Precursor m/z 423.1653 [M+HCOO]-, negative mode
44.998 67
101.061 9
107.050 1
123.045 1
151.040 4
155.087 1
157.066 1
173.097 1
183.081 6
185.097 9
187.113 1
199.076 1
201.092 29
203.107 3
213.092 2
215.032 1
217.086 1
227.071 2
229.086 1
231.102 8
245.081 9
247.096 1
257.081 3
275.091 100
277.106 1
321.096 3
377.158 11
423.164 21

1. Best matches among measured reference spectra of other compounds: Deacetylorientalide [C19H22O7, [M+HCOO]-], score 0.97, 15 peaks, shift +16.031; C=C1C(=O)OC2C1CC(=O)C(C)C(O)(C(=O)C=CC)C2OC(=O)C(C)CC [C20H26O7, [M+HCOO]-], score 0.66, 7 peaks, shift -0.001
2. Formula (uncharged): C20H26O7
3. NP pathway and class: Terpenoids / Sesquiterpenoids / Germacrane sesquiterpenoids
4. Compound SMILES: C=C1C(=O)OC2C=C(CO)CCC=C(C=O)C(O)C(OC(=O)C(C)CC)C12
5. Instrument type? Orbitrap ID-X
6. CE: NCE 15
